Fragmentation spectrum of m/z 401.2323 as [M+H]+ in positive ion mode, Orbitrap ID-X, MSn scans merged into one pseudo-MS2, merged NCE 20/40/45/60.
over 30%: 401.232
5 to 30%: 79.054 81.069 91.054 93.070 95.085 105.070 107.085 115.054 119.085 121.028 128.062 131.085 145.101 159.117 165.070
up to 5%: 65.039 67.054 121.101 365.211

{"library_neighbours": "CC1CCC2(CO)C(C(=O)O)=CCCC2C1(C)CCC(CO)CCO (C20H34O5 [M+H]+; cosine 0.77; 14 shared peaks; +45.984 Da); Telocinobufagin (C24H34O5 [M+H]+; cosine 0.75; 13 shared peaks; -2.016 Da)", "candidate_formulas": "C24H32O5 (+0.1 ppm), C18H25FN10 (+0.6 ppm), C15H34F2N6S2 (-1.0 ppm), C17H32N6O3S (-1.6 ppm), C17H29F5N4O (-2.8 ppm); 34 CHNOPSFCl formulas within 5 ppm", "formula": "C24H32O5", "precursor_ion": "C24H33O5+", "fragments": "128.062 C10H8+, 107.085 C8H11+, 105.070 C8H9+", "smiles": "CC12CCC(O)CC1CCC1C2CCC2(C)C(c3ccc(=O)oc3)C(O)C3OC132", "name": "Desacetylcinobufagin"}
